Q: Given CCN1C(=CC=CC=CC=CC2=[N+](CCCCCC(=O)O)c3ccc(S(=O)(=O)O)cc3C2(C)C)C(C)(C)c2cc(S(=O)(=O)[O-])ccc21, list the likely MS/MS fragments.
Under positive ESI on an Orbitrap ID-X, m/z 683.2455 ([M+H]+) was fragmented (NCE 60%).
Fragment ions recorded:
# high, above 30% of base peak
69.0695 [C5H9+] 84.0440 182.0964 [C13H12N+] 224.0377 [C10H10NO3S+] 252.0690 [C12H14NO3S+]
# mid, 5-30%
119.0851 [C9H11+] 130.0495 195.1042 196.1120 [C14H14N+] 197.1197 232.1121 238.0534 [C11H12NO3S+] 246.1275 [C18H16N+] 247.1357 278.0845 [C14H16NO3S+] 338.1059 [C16H20NO5S+]
